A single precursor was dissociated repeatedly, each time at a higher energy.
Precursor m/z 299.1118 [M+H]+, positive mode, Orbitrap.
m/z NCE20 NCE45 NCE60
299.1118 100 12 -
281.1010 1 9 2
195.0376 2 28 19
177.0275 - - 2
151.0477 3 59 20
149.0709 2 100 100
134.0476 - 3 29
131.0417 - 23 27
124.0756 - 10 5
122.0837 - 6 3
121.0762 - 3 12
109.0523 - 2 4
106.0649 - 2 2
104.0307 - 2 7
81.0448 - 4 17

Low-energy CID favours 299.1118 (C13H14F3N4O+), whereas high-energy CID favours 149.0709 (C8H9N2O+).
fragments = 151.0477 C5H6F3N2+, 149.0709 C8H9N2O+, 134.0476 C7H6N2O+, 131.0417 C5H5F2N2+, 121.0762 C7H9N2+, 81.0448 C4H5N2+
formula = C13H13F3N4O
smiles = CCc1ccncc1NC(=O)c1ccn(CC(F)(F)F)n1
